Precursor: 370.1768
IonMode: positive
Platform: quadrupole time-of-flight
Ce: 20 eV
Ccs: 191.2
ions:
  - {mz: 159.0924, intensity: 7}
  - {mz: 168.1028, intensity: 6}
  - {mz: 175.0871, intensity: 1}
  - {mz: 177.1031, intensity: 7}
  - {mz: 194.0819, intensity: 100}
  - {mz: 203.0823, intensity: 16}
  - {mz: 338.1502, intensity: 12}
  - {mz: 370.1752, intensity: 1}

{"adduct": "[M+H]+", "neutral_mass": "369.1689", "formula": "C20H23N3O4", "fragments": "338.1502 C19H20N3O3+; 203.0823 C11H11N2O2+; 194.0819 C10H12NO3+; 177.1031 C10H13N2O+; 168.1028 C9H14NO2+; 159.0924 C10H11N2+", "neutral_losses": "CH4O (methanol) to 338.1502", "smiles": "[nH]1c(CC)c(C(=O)OC)c(C)c1C(=O)Nc1ccccc1N1CCCC1=O"}
